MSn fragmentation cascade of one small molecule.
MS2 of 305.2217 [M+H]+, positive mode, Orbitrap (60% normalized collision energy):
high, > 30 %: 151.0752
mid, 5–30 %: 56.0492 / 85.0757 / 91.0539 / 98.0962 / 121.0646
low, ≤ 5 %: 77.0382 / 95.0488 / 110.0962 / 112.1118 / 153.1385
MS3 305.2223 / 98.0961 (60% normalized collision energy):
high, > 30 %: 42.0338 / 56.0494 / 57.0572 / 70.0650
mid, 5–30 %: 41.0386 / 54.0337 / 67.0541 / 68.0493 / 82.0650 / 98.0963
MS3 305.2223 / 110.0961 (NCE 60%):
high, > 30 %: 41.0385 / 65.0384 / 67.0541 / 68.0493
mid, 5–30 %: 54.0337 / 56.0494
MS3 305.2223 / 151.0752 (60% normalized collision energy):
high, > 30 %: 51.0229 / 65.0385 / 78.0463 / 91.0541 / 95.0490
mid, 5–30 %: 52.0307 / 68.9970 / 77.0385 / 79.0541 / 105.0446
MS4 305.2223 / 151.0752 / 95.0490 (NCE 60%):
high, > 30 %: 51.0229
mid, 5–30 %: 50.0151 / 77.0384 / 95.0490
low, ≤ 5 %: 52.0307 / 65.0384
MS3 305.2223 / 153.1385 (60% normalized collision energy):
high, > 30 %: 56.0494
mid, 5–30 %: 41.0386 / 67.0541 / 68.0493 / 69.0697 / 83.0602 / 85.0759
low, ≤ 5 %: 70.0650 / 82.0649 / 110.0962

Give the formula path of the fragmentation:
C18H29N2O2+, minus C12H17NO2 gives C6H12N+
C18H29N2O2+, minus C11H17NO2 gives C7H12N+
C18H29N2O2+, minus C9H18N2 gives C9H11O2+, minus C3H4O gives C6H7O+
C18H29N2O2+, minus C9H12O2 gives C9H17N2+
- Formula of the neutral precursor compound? C18H28N2O2
- Annotated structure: COc1cc(CN2CCN(C3CCCC3)CC2)cc(OC)c1
- Annotated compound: 1-cyclopentyl-4-[(3,5-dimethoxyphenyl)methyl]piperazine
